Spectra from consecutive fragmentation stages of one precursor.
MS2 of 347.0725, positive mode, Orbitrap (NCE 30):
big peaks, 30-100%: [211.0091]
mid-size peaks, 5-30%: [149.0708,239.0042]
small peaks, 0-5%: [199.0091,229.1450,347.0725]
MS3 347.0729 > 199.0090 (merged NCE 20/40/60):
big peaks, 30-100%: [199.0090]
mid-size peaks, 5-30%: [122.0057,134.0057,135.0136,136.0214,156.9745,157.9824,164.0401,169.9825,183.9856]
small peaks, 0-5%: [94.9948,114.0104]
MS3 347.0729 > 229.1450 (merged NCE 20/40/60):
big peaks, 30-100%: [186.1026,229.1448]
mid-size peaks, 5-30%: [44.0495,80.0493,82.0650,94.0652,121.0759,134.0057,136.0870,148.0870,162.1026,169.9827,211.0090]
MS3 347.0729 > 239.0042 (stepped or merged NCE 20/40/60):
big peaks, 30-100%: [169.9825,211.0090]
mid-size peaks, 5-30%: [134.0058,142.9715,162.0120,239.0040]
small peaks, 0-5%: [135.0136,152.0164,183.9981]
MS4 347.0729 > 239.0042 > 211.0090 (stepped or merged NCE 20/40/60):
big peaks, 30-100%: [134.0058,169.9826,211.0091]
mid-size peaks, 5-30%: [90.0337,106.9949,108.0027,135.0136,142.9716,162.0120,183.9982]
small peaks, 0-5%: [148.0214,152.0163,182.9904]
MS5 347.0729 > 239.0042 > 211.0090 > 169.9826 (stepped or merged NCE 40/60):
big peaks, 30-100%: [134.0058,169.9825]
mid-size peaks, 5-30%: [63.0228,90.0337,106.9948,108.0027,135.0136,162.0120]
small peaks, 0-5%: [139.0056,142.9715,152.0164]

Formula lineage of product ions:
C16H16ClN4OS+ -(C8H8N2O)-> C8H8ClN2S+
C16H16ClN4OS+ -(C6H8N2)-> C10H8ClN2OS+ -(CO)-> C9H8ClN2S+ -(C2H3N)-> C7H5ClNS+
Which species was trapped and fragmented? [M+H]+. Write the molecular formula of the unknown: C16H15ClN4OS. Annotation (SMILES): CN(CC(=O)NCc1ccncc1)c1nc2c(Cl)cccc2s1.
